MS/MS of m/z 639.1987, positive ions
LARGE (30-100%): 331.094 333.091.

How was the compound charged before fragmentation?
[2M+Na]+
Which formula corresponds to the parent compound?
C14H17ClN4O2
Instrument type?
Bruker timsTOF Pro 2
CE:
20/40/60 eV combined
CCS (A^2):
255.2
